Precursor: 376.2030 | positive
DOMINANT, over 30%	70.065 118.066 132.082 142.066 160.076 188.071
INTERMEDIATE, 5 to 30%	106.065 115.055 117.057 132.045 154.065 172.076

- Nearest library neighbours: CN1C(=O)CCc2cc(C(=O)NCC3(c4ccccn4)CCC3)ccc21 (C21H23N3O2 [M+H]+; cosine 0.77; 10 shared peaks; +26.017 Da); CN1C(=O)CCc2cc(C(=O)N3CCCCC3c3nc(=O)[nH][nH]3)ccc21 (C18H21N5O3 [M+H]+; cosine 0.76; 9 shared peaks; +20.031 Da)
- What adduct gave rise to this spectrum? [M+H]+
- What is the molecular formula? C23H25N3O2
- For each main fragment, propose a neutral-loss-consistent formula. 188.071 C11H10NO2+; 160.076 C10H10NO+; 132.082 C9H10N+; 118.066 C8H8N+; 70.065 C4H8N+
- What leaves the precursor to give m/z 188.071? C12H16N2
- What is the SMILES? O=C(Nc1ccccc1CN1CCc2ccccc21)C1CC(=O)N(C2CC2)C1
- MS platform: Bruker timsTOF Pro 2
- Collision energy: 60 eV
- Collision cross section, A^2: 187.2
